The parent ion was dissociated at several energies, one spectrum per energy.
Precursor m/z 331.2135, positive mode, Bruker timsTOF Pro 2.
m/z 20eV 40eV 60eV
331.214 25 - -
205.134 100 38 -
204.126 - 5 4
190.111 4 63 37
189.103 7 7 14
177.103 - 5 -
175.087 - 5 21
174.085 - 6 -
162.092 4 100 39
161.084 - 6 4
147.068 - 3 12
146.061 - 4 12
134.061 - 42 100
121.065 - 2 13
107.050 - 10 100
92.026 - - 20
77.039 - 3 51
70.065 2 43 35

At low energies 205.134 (C12H17N2O+) dominates the spectrum; 107.050 (C7H7O+) does so at high energies.
Q: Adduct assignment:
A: [M+H]+
Q: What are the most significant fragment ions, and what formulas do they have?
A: 205.134 C12H17N2O+, 190.111 C11H14N2O+, 189.103 C11H13N2O+, 175.087 C10H11N2O+, 162.092 C10H12NO+, 147.068 C7H7N4+, 146.061 C9H8NO+, 134.061 C8H8NO+
Q: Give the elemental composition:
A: C18H26N4O2
Q: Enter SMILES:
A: COc1cccc(N2CCN(Cc3noc(CC(C)C)n3)CC2)c1
